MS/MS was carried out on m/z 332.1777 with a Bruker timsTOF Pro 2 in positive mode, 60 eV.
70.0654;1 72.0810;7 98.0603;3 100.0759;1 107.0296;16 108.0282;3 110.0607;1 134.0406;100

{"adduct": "[M+H]+", "candidate_formulas": "C12H28Cl2FN5 (-0.5 ppm), C18H22FN3O2 (+2.5 ppm), C8H23F2N9OS (-3.1 ppm), C8H26FN9S2 (-9.8 ppm); 38 CHNOPSFCl formulas within 10 ppm", "formula": "C18H22FN3O2", "smiles": "C1CCN(C(=O)C2(O)CCCN(Cc3cc(C#N)ccc3F)C2)C1"}
